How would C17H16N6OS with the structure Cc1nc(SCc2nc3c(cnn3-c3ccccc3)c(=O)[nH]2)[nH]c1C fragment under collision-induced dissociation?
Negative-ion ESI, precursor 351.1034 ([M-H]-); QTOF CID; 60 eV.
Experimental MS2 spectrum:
strong (>30%): 141.046
medium (5-30%): 225.078 [C12H9N4O-] 184.051 117.046 126.025 [C5H6N2S-]
weak (<5%): 65.015 64.007 125.018 [C5H5N2S-]
Ion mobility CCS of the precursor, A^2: 186.7
